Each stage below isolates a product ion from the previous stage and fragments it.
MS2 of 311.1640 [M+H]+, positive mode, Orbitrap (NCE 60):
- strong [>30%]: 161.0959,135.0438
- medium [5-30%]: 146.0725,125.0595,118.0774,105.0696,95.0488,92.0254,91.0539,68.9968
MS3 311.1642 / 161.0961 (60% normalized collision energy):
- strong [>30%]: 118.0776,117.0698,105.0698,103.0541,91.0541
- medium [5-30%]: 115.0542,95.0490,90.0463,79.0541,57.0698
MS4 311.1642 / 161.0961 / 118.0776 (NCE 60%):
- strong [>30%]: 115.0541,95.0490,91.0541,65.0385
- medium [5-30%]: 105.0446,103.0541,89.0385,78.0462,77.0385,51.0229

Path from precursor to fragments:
C20H23O3+, minus C9H10O2 gives C11H13O+, minus C2H3O gives C9H10+
Deduce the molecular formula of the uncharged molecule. C20H22O3. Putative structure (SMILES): c1cc(C(=O)CC(=O)c2ccc(OC)cc2)ccc1C(C)(C)C. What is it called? Avobenzone.
